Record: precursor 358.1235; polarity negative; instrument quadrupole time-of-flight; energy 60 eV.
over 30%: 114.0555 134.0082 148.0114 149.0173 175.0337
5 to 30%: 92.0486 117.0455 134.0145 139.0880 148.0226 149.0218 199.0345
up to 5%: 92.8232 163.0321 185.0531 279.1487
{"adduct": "[M-H]-", "formula": "C18H21N3O3S", "smiles": "O=C(O)C1CCCN1C(=O)C1CCN(c2nc3ccccc3s2)CC1"}
